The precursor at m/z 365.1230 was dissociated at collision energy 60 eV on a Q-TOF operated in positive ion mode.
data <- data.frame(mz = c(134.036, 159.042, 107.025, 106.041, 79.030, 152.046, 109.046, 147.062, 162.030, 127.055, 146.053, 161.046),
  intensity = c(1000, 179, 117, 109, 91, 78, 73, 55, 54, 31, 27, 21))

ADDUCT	[M+H]+
CANDIDATE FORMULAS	C16H22F2O5S (+0.3 ppm), C17H15F3N4O2 (+2.8 ppm), C15H14F6N4 (+9.5 ppm); 115 CHNOPSFCl formulas within 10 ppm
FORMULA	C17H15F3N4O2
FRAGMENTS	162.030 C7H4N3O2+, 159.042 C8H6F3+
SMILES	CC(Cc1ccccc1C(F)(F)F)NC(=O)c1ccc2[nH]c(=O)[nH]c2n1
NAME	2-oxo-N-{1-[2-(trifluoromethyl)phenyl]propan-2-yl}-1H,2H,3H-imidazo[4,5-b]pyridine-5-carboxamide
